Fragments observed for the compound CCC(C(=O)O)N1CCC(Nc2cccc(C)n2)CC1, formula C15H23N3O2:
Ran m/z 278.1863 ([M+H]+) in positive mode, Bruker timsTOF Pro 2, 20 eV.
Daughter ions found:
high (> 30 %): 170.1183 278.1875 | mid (5–30 %): 116.0713 109.0768 142.1232 | low (≤ 5 %): 175.1239 192.1504 124.1125 161.1079 232.1811
